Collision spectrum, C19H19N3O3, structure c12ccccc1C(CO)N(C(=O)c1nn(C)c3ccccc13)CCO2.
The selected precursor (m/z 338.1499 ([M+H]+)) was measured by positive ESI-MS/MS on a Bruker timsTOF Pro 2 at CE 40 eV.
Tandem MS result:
peaks <- data.frame(mass = c(104.0499, 158.0716, 159.0556, 202.0977),
  h = c(3, 37, 100, 18),
  label = c("C7H6N+", "C9H8N3+", "C9H7N2O+", "C11H12N3O+"))
Ion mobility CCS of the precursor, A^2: 254.1
